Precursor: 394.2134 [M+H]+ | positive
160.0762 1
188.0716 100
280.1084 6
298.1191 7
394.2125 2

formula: C23H27N3O3
fragments: 298.1191 C16H16N3O3+, 280.1084 C16H14N3O2+, 188.0716 C11H10NO2+
smiles: c12cc(C(=O)Nc3ncccc3OCC3CCCCC3)ccc1N(C)C(=O)CC2
instrument: Bruker timsTOF Pro 2
collision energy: 40 eV
ccs: 203.8
